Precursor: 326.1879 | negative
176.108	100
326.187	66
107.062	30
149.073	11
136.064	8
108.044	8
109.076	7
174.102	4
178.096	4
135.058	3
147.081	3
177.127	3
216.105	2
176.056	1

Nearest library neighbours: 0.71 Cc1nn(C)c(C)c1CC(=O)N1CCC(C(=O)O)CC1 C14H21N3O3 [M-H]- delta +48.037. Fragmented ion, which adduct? [M-H]-. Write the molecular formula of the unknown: C19H25N3O2. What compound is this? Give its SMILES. COc1cccc(C2CCN(C(=O)Cc3c(C)n[nH]c3C)CC2)c1. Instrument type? Bruker timsTOF Pro 2. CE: 40 eV. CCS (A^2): 175.6.
